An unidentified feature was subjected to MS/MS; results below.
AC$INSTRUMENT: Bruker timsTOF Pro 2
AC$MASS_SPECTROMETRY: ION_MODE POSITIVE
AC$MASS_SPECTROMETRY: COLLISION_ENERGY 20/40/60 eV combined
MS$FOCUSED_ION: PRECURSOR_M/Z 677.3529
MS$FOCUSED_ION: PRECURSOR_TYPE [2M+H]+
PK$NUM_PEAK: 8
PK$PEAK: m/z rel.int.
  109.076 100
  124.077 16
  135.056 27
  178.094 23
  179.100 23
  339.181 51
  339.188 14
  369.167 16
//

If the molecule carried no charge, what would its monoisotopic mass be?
338.1743
Identify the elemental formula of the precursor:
C38H45N8O4+
Molecular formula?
C19H22N4O2
Double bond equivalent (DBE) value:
11
Annotation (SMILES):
Cc1cnccc1NC(=O)NCc1ccc(CN2CCCC2=O)cc1
